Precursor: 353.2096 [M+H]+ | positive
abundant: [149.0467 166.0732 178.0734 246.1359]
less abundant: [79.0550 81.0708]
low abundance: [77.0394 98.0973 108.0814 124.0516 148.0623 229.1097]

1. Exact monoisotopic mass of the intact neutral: 352.2012
2. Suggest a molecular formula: C19H24N6O
3. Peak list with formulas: 178.0734 C7H8N5O+, 166.0732 C6H8N5O+, 149.0467 C6H5N4O+
4. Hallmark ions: 77.0394 = phenyl
5. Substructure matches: aniline nitrogen, benzene ring, pyrazole, pyrimidine
6. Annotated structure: Cc1ccccc1NC1(CNc2nc3c(cnn3C)c(=O)[nH]2)CCCC1
7. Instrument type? Bruker timsTOF Pro 2
8. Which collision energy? 40 eV
9. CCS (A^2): 182.7
